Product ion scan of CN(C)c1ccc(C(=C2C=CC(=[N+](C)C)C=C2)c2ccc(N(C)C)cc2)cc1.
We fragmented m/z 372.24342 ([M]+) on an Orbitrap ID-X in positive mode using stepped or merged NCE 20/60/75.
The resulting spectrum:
208.11198 48
235.12296 135
236.13083 46
251.15418 102
328.19314 57
340.18032 160
356.21185 999
372.24313 764
